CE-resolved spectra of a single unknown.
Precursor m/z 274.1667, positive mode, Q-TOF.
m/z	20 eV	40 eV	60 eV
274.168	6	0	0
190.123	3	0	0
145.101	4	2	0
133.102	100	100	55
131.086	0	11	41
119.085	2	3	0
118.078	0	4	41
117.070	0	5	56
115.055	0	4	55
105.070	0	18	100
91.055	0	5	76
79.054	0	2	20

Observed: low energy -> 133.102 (C10H13+) base peak; high energy -> 105.070 (C8H9+) base peak.
Adduct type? [M+H]+
Peak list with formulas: 133.102 C10H13+, 131.086 C10H11+, 118.078 C9H10+, 117.070 C9H9+, 115.055 C9H7+, 105.070 C8H9+, 91.055 C7H7+
Predicted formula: C14H19N5O
Translate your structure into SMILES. Cc1ccc(C(C)NC(=O)Cn2nnnc2C)cc1C
Name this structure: N-[1-(3,4-dimethylphenyl)ethyl]-2-(5-methyl-1H-1,2,3,4-tetrazol-1-yl)acetamide
